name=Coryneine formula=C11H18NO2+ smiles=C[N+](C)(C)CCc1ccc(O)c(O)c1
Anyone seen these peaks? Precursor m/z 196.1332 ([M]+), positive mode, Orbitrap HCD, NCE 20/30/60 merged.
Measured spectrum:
Tall (above 30% of base peak)	91.0538 [C7H7+],137.0594 [C8H9O2+],196.1331 [C11H18NO2+]
Medium (5-30%)	60.0804 [C3H10N+],65.0382 [C5H5+],119.0488 [C8H7O+]
